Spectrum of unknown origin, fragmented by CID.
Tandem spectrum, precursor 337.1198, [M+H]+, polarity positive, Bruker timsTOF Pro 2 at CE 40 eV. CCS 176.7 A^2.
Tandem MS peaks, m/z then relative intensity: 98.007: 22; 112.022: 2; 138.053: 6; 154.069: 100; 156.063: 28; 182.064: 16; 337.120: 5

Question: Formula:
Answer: C14H19F3N2O2S
Question: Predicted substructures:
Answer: amide, alcohol, pyrrolidine, thiazole, trifluoromethyl
Question: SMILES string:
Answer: CC(C)(C)c1nc(CC(=O)N2CCC(O)(C(F)(F)F)C2)cs1
Question: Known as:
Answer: 2-(2-tert-butyl-1,3-thiazol-4-yl)-1-[3-hydroxy-3-(trifluoromethyl)pyrrolidin-1-yl]ethan-1-one
